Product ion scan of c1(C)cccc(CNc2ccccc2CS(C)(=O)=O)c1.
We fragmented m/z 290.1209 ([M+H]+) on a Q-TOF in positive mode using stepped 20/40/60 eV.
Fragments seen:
# Large [>30%]
105.071 [C8H9+]; 210.129 [C15H16N+]
# Medium [5-30%]
77.040 [C6H5+]; 79.056 [C6H7+]; 103.055 [C8H7+]; 106.070
# Small [<5%]
91.056 [C7H7+]; 118.066 [C8H8N+]; 194.098 [C14H12N+]
